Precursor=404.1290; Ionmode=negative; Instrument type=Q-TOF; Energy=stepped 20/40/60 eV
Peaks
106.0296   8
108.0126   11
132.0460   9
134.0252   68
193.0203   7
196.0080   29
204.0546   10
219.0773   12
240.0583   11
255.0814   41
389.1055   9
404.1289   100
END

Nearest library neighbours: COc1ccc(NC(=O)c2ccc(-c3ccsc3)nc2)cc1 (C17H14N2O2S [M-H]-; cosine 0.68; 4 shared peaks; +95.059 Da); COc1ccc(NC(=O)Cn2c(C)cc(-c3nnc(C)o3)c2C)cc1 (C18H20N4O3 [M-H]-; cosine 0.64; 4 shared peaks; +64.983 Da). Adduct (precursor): [M-H]-. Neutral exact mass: 405.1358. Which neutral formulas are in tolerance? C19H23N3O5S (+1.1 ppm), C20H24NO6P (+5.3 ppm), C22H25F2NS2 (-8.3 ppm); 144 CHNOPSFCl formulas within 10 ppm. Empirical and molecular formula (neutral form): C19H23N3O5S. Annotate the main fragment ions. 389.1055 C18H19N3O5S-; 219.0773 C11H11N2O3-; 196.0080 C8H6NO3S-; 193.0203 C9H7NO2S-; 134.0252 C7H4NO2-; 132.0460 C8H6NO-; 108.0126 C2H6NO2S-; 106.0296 C6H4NO-. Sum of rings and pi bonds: 10. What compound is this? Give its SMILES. COc1ccc(NC(=O)CN(C)C(=O)c2cccc(S(=O)(=O)N(C)C)c2)cc1. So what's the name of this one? 2-{1-[3-(dimethylsulfamoyl)phenyl]-N-methylformamido}-N-(4-methoxyphenyl)acetamide.
